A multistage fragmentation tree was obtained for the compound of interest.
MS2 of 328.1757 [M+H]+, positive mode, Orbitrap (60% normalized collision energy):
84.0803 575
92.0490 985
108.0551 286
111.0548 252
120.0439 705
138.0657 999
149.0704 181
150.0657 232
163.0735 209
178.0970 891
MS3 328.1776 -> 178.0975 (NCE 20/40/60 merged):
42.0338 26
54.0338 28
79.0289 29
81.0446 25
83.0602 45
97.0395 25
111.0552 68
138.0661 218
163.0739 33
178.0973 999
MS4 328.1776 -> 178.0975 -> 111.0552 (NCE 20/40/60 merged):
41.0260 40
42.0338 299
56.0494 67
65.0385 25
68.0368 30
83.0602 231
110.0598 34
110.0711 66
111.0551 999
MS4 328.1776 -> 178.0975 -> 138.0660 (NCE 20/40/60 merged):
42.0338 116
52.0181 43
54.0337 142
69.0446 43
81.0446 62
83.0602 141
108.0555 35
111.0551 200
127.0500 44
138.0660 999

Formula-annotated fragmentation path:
C17H22N5O2+ -(C8H10N2O)-> C9H12N3O+ -(C4H5N)-> C5H7N2O+
C17H22N5O2+ -(C8H10N2O)-> C9H12N3O+ -(C3H4)-> C6H8N3O+
Formula	C17H21N5O2
Smiles	c1(N2CCC(N(C)C(=O)Cc3cccnc3)C2)nccnc1OC
